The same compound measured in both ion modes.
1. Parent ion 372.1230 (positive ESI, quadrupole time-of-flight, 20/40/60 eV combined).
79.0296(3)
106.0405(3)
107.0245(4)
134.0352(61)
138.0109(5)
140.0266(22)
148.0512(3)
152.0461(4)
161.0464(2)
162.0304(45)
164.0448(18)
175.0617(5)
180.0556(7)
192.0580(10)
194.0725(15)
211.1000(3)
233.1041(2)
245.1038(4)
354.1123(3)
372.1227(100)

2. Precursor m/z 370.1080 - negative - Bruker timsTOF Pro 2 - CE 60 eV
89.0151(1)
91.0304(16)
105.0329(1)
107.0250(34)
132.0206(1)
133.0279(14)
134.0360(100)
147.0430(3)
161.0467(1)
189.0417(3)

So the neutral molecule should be 371.1157 from 372.1230 as [M+H]+; 371.1153 from 370.1080 as [M-H]-.
FORMULA: C18H18ClN5O2
FRAGMENTS: from the [M+H]+ precursor, 194.0725 C11H13ClN+, 164.0448 C7H6N3O2+, 162.0304 C7H4N3O2+, 140.0266 C7H7ClN+, 134.0352 C6H4N3O+
SMILES: O=C(NCC1CCN(c2ccccc2Cl)C1)c1ccc2[nH]c(=O)[nH]c2n1
NAME: N-{[1-(2-chlorophenyl)pyrrolidin-3-yl]methyl}-2-oxo-1H,2H,3H-imidazo[4,5-b]pyridine-5-carboxamide
